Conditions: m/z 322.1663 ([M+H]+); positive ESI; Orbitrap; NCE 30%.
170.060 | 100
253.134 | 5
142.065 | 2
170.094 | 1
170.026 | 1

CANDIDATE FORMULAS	C18H19N5O (+0.2 ppm), C12H24ClF4N3 (-1.4 ppm), C15H28FNOS2 (-1.9 ppm); 13 CHNOPSFCl formulas within 5 ppm
FORMULA	C18H19N5O
PRECURSOR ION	C18H20N5O+
FRAGMENTS	253.134 C16H17N2O+, 170.060 C11H8NO+
SMILES	c1(C(=O)N2CCCC2Cn2nccn2)ccc(-n2cccc2)cc1
